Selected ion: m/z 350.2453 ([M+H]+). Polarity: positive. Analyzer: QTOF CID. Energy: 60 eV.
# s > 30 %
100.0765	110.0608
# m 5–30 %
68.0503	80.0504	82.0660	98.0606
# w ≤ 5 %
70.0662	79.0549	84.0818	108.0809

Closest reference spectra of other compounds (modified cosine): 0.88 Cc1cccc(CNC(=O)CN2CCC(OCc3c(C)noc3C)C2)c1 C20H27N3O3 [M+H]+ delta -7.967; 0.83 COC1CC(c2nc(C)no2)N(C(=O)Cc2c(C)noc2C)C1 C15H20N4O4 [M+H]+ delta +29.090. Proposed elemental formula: C19H31N3O3. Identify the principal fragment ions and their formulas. 110.0608 C6H8NO+; 100.0765 C5H10NO+; 98.0606 C5H8NO+; 82.0660 C5H8N+; 68.0503 C4H6N+. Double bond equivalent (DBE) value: 6. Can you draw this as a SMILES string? c1(C)onc(C)c1COC1CCN(CC(=O)N(CC(C)C)C2CC2)C1.
